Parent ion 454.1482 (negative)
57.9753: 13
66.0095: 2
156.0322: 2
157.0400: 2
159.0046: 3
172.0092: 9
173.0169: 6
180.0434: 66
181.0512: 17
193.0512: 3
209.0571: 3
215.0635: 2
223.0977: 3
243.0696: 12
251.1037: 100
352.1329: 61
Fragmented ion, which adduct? [M-H]-. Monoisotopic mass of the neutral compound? 455.1562. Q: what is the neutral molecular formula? C21H25N7OS2. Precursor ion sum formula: C21H24N7OS2-. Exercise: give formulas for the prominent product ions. 243.0696 C12H11N4S-; 193.0512 C11H5N4-; 181.0512 C10H5N4-; 180.0434 C10H4N4-. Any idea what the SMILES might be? CCCc1nnc(NC(=O)C(CC)Sc2nnc3c4ccccc4n(CCC)c3n2)s1. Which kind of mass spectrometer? Orbitrap ID-X, MSn scans merged into one pseudo-MS2. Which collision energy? merged NCE 20/30/40/60.
